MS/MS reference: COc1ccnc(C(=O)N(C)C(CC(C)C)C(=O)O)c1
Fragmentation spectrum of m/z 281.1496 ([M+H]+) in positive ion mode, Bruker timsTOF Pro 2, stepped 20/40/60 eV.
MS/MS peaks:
281.151	229
235.145	560
154.050	22
136.040	90
108.045	999
100.112	118
93.021	157
78.034	43
